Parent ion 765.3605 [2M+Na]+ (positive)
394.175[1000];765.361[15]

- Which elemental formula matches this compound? C20H25N3O4
- Which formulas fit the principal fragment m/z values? 394.175 C20H25N3NaO4+
- Instrument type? Bruker timsTOF Pro 2
- Which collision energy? 20/40/60 eV combined
- Collision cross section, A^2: 280.9
